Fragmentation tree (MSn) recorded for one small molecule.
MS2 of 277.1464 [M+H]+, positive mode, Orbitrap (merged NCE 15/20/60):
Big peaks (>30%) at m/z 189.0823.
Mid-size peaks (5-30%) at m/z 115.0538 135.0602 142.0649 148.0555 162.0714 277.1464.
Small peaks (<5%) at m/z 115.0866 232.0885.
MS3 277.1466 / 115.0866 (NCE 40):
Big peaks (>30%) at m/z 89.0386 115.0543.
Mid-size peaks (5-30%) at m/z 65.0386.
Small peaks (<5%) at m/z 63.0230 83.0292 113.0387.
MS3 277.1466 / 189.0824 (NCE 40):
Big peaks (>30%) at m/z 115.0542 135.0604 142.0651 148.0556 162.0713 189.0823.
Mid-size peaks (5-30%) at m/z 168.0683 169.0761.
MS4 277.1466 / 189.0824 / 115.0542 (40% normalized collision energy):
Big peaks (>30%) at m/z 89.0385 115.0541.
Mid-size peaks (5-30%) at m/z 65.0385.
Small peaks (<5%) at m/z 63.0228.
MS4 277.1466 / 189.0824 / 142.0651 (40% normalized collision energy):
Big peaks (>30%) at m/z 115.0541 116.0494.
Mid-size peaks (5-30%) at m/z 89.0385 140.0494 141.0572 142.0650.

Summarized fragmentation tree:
C14H18FN4O+, minus C9H7FN2 gives C5H11N2O+
C14H18FN4O+, minus C3H8N2O gives C11H10FN2+, minus CH2FN gives C10H8N+
1. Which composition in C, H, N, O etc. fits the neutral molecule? C14H17FN4O
2. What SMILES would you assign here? CCNC(=O)NC(C)c1ccc(-n2cccn2)c(F)c1
